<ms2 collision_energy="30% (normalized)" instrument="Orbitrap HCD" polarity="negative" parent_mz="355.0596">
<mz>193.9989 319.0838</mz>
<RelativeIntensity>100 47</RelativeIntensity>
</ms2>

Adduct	[M+Cl]-
Neutral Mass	320.0903
Precursor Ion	C14H16Cl2F3N2O-
Fragments	319.0838 C14H15ClF3N2O-, 193.9989 C7H4ClF3N-
Neutral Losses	ClH (hydrogen chloride) to 319.0838
Formula	C14H16ClF3N2O
Rdbe	6
Groups	urea, benzene ring, trifluoromethyl, aryl chloride
Smiles	O=C(Nc1ccc(Cl)c(C(F)(F)F)c1)NC1CCCCC1
